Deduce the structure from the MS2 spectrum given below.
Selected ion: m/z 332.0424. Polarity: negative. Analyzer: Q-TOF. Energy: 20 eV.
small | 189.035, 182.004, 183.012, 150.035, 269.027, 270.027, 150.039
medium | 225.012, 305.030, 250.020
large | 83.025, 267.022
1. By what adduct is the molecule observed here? [M-H]-
2. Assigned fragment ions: 267.022 C11H7ClFN3O2-; 83.025 C3H3N2O-
3. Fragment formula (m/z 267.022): C11H7ClFN3O2-
4. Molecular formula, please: C13H11ClF3N3O2
5. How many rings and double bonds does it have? 8
6. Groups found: amide; benzene ring; aryl fluoride; aryl chloride
7. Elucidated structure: Cc1nc(C(NC(=O)C(C)(F)F)c2ccc(Cl)c(F)c2)no1
8. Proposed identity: N-[(4-chloro-3-fluorophenyl)(5-methyl-1,2,4-oxadiazol-3-yl)methyl]-2,2-difluoropropanamide
